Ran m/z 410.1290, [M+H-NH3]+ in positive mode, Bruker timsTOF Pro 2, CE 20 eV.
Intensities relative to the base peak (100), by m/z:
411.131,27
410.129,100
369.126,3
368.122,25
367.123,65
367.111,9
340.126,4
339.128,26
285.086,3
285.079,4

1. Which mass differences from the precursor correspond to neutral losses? CHNO (isocyanic acid) to 367.123
2. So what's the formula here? C20H22N6O3S
3. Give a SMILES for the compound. COc1ccc(-n2c(SC(C(=O)NC(N)=O)C(C)C)nnc2-c2ccncc2)cc1
4. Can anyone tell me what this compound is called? (2-{[4-(4-methoxyphenyl)-5-(pyridin-4-yl)-4H-1,2,4-triazol-3-yl]sulfanyl}-3-methylbutanoyl)urea
